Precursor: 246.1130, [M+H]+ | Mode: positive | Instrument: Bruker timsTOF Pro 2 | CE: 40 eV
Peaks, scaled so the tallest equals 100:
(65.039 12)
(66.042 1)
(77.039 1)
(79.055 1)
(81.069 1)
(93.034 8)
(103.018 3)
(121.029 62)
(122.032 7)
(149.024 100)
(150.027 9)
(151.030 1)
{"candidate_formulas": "C7H15N7OS (-0.6 ppm), C14H15NO3 (+2.2 ppm), C11H16FNO4 (-2.5 ppm), C7H12FN7O2 (+8.5 ppm); 12 CHNOPSFCl formulas within 10 ppm", "formula": "C14H15NO3", "fragments": "149.024 C8H5O3+, 121.029 C7H5O2+, 65.039 C5H5+", "smiles": "C=C1CCN(C(=O)c2ccc(C(=O)O)cc2)CC1"}
